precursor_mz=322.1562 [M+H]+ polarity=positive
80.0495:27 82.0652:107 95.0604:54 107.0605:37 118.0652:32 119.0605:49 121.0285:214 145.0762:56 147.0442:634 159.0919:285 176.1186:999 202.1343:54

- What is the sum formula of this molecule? C19H19N3O2
- Which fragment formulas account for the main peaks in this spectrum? 176.1186 C10H14N3+; 159.0919 C10H11N2+; 147.0442 C9H7O2+; 121.0285 C7H5O2+; 82.0652 C5H8N+
- SMILES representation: O=C(C=CN1CC2CC1CN2c1ccccn1)c1ccccc1O
- Known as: 1-(2-hydroxyphenyl)-3-[5-(pyridin-2-yl)-2,5-diazabicyclo[2.2.1]heptan-2-yl]prop-2-en-1-one
- Instrument: Orbitrap ID-X
- Collision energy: merged NCE 15/20/30/60
